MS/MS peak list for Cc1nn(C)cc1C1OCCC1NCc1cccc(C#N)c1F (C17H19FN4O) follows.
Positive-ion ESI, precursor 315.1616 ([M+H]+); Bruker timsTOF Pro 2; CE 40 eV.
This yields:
W (up to 5%) at m/z 127.088 [C6H11N2O+] 107.030 [C7H4F+] 189.083 [C11H10FN2+] 150.104 219.093 [C12H12FN2O+].
M (5 to 30%) at m/z 125.072 [C6H9N2O+] 191.062 [C10H8FN2O+] 97.077 [C5H9N2+] 315.162 [C17H20FN4O+] 109.077.
S (over 30%) at m/z 134.041 [C8H5FN+].
CCS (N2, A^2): 163.5
